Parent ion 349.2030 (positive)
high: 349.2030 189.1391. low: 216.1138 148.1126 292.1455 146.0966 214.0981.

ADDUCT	[M+H]+
CANDIDATE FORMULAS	C13H26ClFN8 (+1.2 ppm), C21H24N4O (+2.0 ppm), C13H28F4N4S (-3.9 ppm), C20H28O5 (+5.9 ppm), C18H28N4OS (-7.6 ppm); 34 CHNOPSFCl formulas within 10 ppm
FORMULA	C21H24N4O
FRAGMENTS	216.1138 C12H14N3O+, 189.1391 C12H17N2+
GROUPS	tertiary amine; benzene ring; piperazine; pyrimidine
NAME	3-methyl-2-[(4-methyl-2-phenylpiperazin-1-yl)methyl]-3,4-dihydroquinazolin-4-one
SMILES	CN1CCN(Cc2nc3ccccc3c(=O)n2C)C(c2ccccc2)C1
INSTRUMENT	Bruker timsTOF Pro 2
COLLISION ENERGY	20 eV
CCS	179.3
